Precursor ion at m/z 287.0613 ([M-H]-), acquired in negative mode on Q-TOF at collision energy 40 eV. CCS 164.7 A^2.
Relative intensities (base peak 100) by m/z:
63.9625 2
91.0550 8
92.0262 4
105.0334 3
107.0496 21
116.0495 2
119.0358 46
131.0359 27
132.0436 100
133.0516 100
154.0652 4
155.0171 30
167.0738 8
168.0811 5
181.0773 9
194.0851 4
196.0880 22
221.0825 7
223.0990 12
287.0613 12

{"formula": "C13H12N4O2S", "smiles": "Cc1cccc(S(=O)(=O)Nc2ccc3nncn3c2)c1"}
